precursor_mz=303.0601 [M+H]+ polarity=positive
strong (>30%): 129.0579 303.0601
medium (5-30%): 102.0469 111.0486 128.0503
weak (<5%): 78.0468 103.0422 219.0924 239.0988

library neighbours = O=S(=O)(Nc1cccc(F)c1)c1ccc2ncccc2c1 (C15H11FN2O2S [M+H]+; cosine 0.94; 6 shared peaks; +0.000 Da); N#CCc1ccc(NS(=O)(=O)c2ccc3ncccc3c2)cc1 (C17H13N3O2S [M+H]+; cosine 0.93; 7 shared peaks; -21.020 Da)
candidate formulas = C9H10F4N2O5 (+0.8 ppm), C15H11FN2O2S (+1.0 ppm), C23H7F (-1.2 ppm), C7H15FN4O4S2 (+3.1 ppm), C11H7FN8S (+9.9 ppm); 66 CHNOPSFCl formulas within 10 ppm
formula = C15H11FN2O2S
smiles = O=S(=O)(Nc1ccccc1F)c1cccc2ncccc12
name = N-(2-fluorophenyl)quinoline-5-sulfonamide
instrument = Bruker timsTOF Pro 2
collision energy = stepped 20/40/60 eV
ccs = 161.6
